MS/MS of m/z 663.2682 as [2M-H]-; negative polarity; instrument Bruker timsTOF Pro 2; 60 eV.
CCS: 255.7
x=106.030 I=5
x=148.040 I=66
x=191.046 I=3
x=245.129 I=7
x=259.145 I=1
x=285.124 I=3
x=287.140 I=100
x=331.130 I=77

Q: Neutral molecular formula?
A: C17H20N2O5
Q: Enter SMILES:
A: CC1CCC(NC(=O)c2ccc3c(c2)NC(=O)CO3)(C(=O)O)CC1
Q: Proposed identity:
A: 4-methyl-1-(3-oxo-3,4-dihydro-2H-1,4-benzoxazine-6-amido)cyclohexane-1-carboxylic acid
